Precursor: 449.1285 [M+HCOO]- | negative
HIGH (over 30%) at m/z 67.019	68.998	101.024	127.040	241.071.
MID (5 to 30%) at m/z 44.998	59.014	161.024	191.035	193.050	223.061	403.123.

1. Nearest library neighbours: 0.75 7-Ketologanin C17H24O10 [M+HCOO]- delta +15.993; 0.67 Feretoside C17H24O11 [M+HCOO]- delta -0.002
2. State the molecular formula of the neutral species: C17H24O11
3. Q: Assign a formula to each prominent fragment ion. 403.123 C17H23O11-, 241.071 C11H13O6-, 191.035 C10H7O4-, 127.040 C6H7O3-, 101.024 C4H5O3-, 68.998 C3HO2-, 67.019 C4H3O-, 44.998 CHO2-
4. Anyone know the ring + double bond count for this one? 6
5. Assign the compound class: Prenol lipids / Terpene glycosides
6. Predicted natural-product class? Terpenoids / Monoterpenoids / Iridoids monoterpenoids
7. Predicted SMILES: COC(=O)C1=COC(OC2OC(CO)C(O)C(O)C2O)C2C1C=CC2(O)CO
8. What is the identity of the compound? Gardenoside
9. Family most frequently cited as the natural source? Rubiaceae
10. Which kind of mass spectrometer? Orbitrap ID-X, MSn scans merged into one pseudo-MS2
11. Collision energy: stepped or merged NCE 15/20/40/60
